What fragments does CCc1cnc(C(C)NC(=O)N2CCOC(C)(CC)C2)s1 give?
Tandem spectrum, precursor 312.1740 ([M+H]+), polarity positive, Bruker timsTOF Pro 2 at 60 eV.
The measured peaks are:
30-100% | 125.030 [C6H7NS+]; 140.053 [C7H10NS+]
5-30% | 85.011; 87.027
0-5% | 124.022 [C6H6NS+]
CCS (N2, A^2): 175.1
